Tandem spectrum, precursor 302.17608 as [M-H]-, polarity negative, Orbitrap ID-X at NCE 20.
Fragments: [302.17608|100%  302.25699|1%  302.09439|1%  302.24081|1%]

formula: C18H25NO3
